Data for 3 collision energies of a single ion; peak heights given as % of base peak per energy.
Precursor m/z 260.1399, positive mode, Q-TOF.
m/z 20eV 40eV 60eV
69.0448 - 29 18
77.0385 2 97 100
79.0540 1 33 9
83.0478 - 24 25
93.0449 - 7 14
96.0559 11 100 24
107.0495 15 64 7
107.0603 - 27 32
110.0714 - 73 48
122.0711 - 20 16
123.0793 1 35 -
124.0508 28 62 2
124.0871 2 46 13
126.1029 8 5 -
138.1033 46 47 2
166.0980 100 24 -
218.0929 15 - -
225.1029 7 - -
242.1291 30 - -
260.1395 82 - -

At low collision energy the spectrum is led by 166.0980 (C8H12N3O+); at high energy, 77.0385 (C6H5+) takes over.
What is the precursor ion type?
[M+H]+
Write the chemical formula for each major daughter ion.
242.1291 C14H16N3O+; 218.0929 C11H12N3O2+; 166.0980 C8H12N3O+; 138.1033 C7H12N3+; 124.0871 C6H10N3+; 124.0508 C5H6N3O+; 122.0711 C6H8N3+; 110.0714 C5H8N3+
What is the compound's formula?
C14H17N3O2
Inferred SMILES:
CC(C)c1c[nH]nc1NC(=O)COc1ccccc1
